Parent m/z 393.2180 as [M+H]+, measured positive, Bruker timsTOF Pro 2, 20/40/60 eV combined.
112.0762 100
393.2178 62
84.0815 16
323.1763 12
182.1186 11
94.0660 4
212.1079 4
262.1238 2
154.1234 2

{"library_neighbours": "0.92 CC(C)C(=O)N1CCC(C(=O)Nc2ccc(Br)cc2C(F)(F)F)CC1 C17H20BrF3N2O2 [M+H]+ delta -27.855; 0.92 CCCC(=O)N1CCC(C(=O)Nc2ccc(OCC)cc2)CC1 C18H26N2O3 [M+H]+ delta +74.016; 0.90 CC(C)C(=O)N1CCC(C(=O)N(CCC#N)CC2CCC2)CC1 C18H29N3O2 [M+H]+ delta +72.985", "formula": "C24H28N2O3", "precursor_ion": "C24H29N2O3+", "smiles": "CC(C)C(=O)N1CCC(C(=O)Nc2cccc(-c3ccc4c(c3)CCO4)c2)CC1"}
